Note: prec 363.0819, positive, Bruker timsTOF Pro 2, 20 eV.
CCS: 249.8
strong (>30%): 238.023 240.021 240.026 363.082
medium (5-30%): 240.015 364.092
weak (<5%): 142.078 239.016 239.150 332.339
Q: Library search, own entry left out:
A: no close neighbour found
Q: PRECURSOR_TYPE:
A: [M+H]+
Q: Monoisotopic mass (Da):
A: 362.0742
Q: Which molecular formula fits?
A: C16H19BrN4O
Q: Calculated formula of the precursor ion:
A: C16H20BrN4O+
Q: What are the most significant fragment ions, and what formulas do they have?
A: 238.023 C11H13BrN+, 142.078 C11H10+
Q: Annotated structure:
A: Brc1cccc(C2CCCN2Cc2nnc3n2CCOC3)c1
